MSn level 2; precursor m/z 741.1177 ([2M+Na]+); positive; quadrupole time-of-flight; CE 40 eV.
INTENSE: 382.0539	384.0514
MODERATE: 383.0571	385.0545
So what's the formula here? C18H12ClF2N3O.
